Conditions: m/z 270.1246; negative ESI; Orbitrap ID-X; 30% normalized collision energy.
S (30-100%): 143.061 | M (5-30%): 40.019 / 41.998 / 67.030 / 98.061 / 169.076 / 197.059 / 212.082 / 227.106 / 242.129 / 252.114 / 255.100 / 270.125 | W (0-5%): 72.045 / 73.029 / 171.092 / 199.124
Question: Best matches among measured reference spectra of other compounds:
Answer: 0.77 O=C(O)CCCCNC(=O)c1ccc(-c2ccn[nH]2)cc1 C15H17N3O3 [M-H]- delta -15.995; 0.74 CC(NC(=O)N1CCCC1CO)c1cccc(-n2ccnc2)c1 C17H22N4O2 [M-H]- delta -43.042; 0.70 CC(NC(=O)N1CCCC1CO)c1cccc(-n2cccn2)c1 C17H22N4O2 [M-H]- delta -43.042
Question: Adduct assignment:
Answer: [M-H]-
Question: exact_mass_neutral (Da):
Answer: 271.1321
Question: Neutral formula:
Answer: C15H17N3O2
Question: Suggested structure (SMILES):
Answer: CC(NC(=O)C1(O)CC1)c1ccc(-n2ccnc2)cc1
